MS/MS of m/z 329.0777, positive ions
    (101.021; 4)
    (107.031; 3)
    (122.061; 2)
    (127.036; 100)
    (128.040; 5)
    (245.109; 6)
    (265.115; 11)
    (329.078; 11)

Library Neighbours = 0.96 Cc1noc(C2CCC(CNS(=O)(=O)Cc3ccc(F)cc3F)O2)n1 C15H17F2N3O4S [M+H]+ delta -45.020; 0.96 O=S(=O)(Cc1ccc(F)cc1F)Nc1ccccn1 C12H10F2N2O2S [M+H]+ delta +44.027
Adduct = [M+H]+
Formula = C14H14F2N2O3S
Precursor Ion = C14H15F2N2O3S+
Fragments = 127.036 C7H5F2+
Smiles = COc1cccc(CNS(=O)(=O)Cc2ccc(F)cc2F)n1
Instrument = Bruker timsTOF Pro 2
Collision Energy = stepped 20/40/60 eV
Ccs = 168.5
